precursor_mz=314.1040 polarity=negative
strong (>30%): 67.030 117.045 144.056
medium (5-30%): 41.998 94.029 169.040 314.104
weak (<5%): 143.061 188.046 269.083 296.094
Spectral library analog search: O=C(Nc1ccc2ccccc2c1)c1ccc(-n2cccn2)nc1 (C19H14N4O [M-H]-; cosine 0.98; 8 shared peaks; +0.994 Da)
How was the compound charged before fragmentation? [M-H]-
Based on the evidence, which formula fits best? C18H13N5O
Interpreted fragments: 169.040 C10H5N2O-, 144.056 C8H6N3-, 143.061 C9H7N2-, 67.030 C3H3N2-, 41.998 CNO-
Can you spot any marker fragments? 41.998 = cyanate
Assigned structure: O=C(Nc1cccc2ncccc12)c1ccc(-n2cccn2)nc1
Instrument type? Orbitrap ID-X
Which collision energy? NCE 45%
